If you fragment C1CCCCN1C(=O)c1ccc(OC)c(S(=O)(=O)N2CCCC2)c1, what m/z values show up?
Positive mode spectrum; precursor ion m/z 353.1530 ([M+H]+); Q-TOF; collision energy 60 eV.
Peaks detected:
# MZ	intensity
77.039	41.9
91.055	20.8
105.034	61.2
132.081	30.4
133.030	72.5
160.113	71.9
188.108	100.0
218.119	32.2
